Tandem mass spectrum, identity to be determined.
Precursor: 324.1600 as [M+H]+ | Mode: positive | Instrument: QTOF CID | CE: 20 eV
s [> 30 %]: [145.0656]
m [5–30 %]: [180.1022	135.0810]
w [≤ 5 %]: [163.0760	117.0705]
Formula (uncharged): C20H21NO3
Give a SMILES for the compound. c1(C)ccc(CC(=O)NC(C)c2cc3ccccc3o2)cc1OC
